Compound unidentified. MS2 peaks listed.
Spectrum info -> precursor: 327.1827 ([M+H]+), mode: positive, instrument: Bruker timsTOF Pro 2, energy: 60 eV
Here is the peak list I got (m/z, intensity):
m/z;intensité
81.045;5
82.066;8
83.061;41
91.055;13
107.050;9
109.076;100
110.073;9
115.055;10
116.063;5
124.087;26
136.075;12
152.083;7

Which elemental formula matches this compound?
C18H22N4O2
What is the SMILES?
C#CCOc1cccc(C(C)NC(=O)NC(C)c2cnn(C)c2)c1
